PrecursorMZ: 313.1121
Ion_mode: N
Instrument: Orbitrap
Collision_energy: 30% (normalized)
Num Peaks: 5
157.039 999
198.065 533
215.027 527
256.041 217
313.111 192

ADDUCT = [M-H]-
FORMULA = C16H18N4OS
FRAGMENTS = 256.041 C12H8N4OS-, 157.039 C9H5N2O-
GROUPS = amide; benzene ring; indole; thiazole
SMILES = CC(C)CNc1nc(C(=O)Nc2cccc3[nH]ccc23)cs1
